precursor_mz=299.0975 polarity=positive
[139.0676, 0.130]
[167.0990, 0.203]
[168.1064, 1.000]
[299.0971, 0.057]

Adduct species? [M+H]+. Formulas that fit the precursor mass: C12H15FN4O2S (+0.8 ppm), C13H19N2O2PS (-0.9 ppm), C10H17F2N2O4P (+2.8 ppm), C15H14N4OS (+4.7 ppm); 46 CHNOPSFCl formulas within 10 ppm. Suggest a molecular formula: C12H15FN4O2S. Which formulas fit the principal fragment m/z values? 168.1064 C9H13FN2+; 167.0990 C9H12FN2+; 139.0676 C7H8FN2+. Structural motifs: aniline nitrogen, sulfonamide, benzene ring, imidazole, aryl fluoride. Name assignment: N-[2-fluoro-6-(propylamino)phenyl]-1H-imidazole-4-sulfonamide. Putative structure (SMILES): CCCNc1cccc(F)c1NS(=O)(=O)c1c[nH]cn1. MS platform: Bruker timsTOF Pro 2. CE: 20 eV. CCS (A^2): 161.0.
